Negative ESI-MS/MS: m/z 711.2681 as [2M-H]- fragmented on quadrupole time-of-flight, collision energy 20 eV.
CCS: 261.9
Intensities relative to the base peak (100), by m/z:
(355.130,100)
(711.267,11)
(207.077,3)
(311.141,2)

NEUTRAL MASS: 356.1372
FORMULA: C19H20N2O5
PRECURSOR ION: C38H39N4O10-
GROUPS: carboxylic acid, amide, lactam, benzene ring, furan
NAME: 5-({[5-oxo-1-(2-phenylethyl)pyrrolidin-3-yl]formamido}methyl)furan-2-carboxylic acid
SMILES: O=C(O)c1ccc(CNC(=O)C2CC(=O)N(CCc3ccccc3)C2)o1
